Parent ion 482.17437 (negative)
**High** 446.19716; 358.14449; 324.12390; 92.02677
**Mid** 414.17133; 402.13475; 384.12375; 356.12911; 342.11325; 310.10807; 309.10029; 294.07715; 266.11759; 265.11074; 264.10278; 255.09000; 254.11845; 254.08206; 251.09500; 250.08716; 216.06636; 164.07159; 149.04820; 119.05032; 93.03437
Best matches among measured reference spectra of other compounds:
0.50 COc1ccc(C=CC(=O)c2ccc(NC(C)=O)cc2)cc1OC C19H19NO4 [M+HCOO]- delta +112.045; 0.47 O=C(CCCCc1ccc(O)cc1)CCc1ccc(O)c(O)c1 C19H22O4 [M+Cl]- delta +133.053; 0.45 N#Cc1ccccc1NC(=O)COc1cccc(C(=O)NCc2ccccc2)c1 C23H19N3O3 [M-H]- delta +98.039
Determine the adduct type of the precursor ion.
[M+Cl]-
Give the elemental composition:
C27H29NO5
Assigned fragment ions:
446.19716 C27H28NO5-, 358.14449 C23H20NO3-, 324.12390 C19H18NO4-
Can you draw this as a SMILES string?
CCOc1ccc(C2C(C(=O)OC)=C(C)NC3=C2C(=O)CC(c2ccc(OC)cc2)C3)cc1
MS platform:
Orbitrap ID-X, MSn scans merged into one pseudo-MS2
CE:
NCE 15/20/40/60 merged
